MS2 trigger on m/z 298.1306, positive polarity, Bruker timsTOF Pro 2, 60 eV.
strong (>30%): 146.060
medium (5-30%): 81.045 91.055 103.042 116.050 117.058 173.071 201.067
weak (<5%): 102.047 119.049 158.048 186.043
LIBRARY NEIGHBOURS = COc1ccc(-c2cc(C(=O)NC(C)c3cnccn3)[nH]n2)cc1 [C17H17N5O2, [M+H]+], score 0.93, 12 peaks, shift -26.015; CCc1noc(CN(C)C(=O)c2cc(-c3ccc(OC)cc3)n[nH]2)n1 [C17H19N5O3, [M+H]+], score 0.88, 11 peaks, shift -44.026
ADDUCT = [M+H]+
NEUTRAL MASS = 297.1226
FORMULA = C15H15N5O2
PRECURSOR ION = C15H16N5O2+
FRAGMENTS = 201.067 C11H9N2O2+; 173.071 C10H9N2O+; 91.055 C7H7+; 81.045 C4H5N2+
RDBE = 11
NAME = N-[(1H-imidazol-2-yl)methyl]-3-(4-methoxyphenyl)-1H-pyrazole-5-carboxamide
SMILES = COc1ccc(-c2cc(C(=O)NCc3ncc[nH]3)[nH]n2)cc1
